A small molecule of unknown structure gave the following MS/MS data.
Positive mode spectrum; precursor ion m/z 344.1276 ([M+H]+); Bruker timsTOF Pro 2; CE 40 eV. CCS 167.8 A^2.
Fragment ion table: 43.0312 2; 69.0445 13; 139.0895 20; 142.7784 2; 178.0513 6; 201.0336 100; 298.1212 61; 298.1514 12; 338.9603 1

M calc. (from [M+H]+): 344.1276 - 1.0073 = 343.1203 Da
Candidates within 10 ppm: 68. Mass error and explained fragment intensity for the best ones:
C14H21N3O5S +0.4 ppm, 98%
C12H23F2N3O2S2 +1.0 ppm, 98%
C11H22FN3O6S -2.9 ppm, 98%
Parsimony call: C14H21N3O5S (+0.4 ppm, RDBE 6) beats C12H23F2N3O2S2, which covers the fragments equally but needs more heteroatom kinds.
With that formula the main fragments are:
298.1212 C13H20N3O3S+, loss of formic acid (or H2O + CO) (CH2O2)
201.0336 C7H9N2O3S+, loss of C7H13NO2
69.0445 C3H5N2+, loss of C11H17NO5S
Fragmentation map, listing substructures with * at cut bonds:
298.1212 *C1N(S(=O)(=O)c2cnn(C3CCOC3)c2)CCC1(C)C
201.0336 *S(=O)(=O)c1cnn(C2CCOC2)c1
69.0445 *c1cnn(*)c1
Assigned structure CC1(C)CCN(S(=O)(=O)c2cnn(C3CCOC3)c2)C1C(=O)O; molecular formula C14H21N3O5S.
